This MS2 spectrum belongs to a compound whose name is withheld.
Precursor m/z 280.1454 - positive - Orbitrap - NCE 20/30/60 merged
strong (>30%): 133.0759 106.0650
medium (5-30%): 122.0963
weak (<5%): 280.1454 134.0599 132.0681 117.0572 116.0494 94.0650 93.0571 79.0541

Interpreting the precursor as [M+H]+ gives M = 280.1454 - 1.0073, i.e. 279.1381 Da.
Note: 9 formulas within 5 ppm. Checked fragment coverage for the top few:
C14H18FN3O2 -0.7 ppm, 100%
C17H17N3O +3.4 ppm, 100%
C7H15F2N9O +4.9 ppm, 100%
Candidate C17H17N3O preferred (+3.4 ppm, RDBE 11); candidates such as C14H18FN3O2 achieve the same coverage only with more heteroatom kinds.
Given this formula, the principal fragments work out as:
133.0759 C8H9N2+, loss of C9H9NO
122.0963 C8H12N+, loss of C9H6N2O
106.0650 C7H8N+, loss of C10H10N2O
94.0650 C6H8N+, loss of C11H10N2O
79.0541 C6H7+, loss of C11H11N3O
Matched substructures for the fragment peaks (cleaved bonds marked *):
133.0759 *Nc1c[nH]c2ccccc12
122.0963 *Nc1ccc(CC)cc1
106.0650 *Cc1ccc(N*)cc1
94.0650 *Nc1ccc(*)cc1
What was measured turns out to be c12ccccc1[nH]cc2NC(=O)Nc1ccc(CC)cc1, i.e. C17H17N3O.
